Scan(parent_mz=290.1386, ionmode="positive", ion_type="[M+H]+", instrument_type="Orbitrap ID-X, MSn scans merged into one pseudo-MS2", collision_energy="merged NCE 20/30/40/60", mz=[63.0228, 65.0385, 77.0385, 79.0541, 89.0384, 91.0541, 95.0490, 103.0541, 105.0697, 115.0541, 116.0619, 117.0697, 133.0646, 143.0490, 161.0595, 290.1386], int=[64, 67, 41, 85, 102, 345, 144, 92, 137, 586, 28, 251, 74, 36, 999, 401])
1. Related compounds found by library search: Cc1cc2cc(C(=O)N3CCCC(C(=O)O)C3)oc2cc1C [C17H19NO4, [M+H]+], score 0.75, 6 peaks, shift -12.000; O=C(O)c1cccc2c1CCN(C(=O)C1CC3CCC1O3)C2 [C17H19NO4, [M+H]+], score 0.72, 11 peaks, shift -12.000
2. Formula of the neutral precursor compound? C16H19NO4
3. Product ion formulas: 161.0595 C10H9O2+; 115.0541 C9H7+; 91.0541 C7H7+
4. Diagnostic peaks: 91.0541 = benzyl/tropylium
5. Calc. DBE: 8
6. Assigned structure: O=C(O)C1CCCCN1C(=O)c1cccc2c1COCC2
